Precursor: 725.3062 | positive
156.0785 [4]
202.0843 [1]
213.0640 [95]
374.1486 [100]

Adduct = [2M+Na]+
Formula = C20H21N3O3
Fragments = 374.1486 C20H21N3NaO3+; 156.0785 C9H11NNa+
Smiles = CC(C(=O)O)N(Cc1ccccc1)C(=O)Cc1nn(C)c2ccccc12
Instrument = Bruker timsTOF Pro 2
Collision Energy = 40 eV
Ccs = 264.2
